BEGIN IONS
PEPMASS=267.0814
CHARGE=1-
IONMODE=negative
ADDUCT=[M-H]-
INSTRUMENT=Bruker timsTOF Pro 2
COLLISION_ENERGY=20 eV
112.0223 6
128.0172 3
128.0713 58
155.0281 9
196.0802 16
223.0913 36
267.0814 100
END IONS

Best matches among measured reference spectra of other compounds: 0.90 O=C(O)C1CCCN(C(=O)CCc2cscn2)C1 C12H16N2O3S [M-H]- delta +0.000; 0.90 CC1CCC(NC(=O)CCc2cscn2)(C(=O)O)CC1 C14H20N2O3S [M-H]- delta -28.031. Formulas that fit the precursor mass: C12H16N2O3S (+1.9 ppm), C9H17FN2O4S (-2.3 ppm), C8H15F2N4O2P (-5.2 ppm), C14H17ClO3 (+7.7 ppm), C13H17O4P (+8.3 ppm); 28 CHNOPSFCl formulas within 10 ppm. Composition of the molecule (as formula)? C12H16N2O3S. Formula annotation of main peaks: 223.0913 C11H15N2OS-, 155.0281 C6H7N2OS-, 128.0713 C6H10NO2-, 112.0223 C5H6NS-. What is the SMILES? CC1(C(=O)O)CCN(C(=O)CCc2cscn2)C1.
